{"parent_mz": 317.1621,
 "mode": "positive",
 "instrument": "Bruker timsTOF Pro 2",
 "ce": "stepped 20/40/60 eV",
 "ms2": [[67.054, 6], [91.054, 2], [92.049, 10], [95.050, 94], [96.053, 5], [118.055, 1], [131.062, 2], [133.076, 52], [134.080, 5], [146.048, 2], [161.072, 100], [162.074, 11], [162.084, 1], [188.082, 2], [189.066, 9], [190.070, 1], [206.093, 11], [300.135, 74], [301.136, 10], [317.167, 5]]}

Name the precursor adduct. [M+H]+
Provide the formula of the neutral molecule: C16H20N4O3
Annotation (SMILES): N(C(=O)Cn1c(=O)n(C)c2ccccc21)C1CCCC1C(N)=O
